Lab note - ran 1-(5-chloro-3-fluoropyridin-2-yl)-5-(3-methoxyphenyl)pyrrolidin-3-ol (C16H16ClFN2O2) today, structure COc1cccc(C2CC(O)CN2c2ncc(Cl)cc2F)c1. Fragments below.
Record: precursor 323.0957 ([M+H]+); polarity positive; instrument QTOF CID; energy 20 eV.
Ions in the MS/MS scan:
189.023: 1000
159.081: 750
323.096: 688
147.013: 314
305.086: 279
144.058: 111
215.039: 74
171.013: 24
